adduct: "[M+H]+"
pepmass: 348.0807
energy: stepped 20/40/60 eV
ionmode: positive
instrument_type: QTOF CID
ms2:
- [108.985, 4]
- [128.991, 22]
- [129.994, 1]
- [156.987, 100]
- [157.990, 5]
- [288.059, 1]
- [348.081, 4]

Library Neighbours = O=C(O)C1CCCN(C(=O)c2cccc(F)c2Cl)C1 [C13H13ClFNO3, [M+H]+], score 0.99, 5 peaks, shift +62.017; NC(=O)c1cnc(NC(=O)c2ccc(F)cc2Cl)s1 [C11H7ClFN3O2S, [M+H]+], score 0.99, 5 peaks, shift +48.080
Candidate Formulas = C11H15ClFN7OS (+0.8 ppm), C18H15ClFNO3 (+2.8 ppm), C10H16F3N3O5S (-8.2 ppm); 103 CHNOPSFCl formulas within 10 ppm
Formula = C18H15ClFNO3
Smiles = COC(=O)C1CCN(C(=O)c2ccc(F)cc2Cl)c2ccccc21
